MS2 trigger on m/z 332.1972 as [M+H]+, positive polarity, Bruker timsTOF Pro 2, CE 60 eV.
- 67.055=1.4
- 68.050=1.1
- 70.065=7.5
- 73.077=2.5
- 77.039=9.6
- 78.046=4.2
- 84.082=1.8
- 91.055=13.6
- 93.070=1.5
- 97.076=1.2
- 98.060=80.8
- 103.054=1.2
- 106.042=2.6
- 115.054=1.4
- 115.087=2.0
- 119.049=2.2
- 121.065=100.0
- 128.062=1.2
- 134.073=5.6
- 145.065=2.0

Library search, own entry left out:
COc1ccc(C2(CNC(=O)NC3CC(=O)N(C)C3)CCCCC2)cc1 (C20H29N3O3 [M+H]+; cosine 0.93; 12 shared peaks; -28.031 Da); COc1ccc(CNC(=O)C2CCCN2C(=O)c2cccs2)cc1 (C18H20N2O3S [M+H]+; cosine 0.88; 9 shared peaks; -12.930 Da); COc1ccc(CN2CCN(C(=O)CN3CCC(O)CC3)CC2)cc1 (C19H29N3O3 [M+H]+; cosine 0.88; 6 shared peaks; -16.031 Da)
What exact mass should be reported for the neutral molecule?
331.1896
Formula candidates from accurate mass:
C18H25N3O3 (+1.0 ppm), C11H25N9OS (-1.1 ppm), C15H29N3O3S (-9.2 ppm); 24 CHNOPSFCl formulas within 10 ppm
Formula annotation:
C18H25N3O3
Top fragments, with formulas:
121.065 C8H9O+; 98.060 C5H8NO+; 91.055 C7H7+
Suggested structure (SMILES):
COc1ccc(C2(CNC(=O)NC3CC(=O)N(C)C3)CCC2)cc1
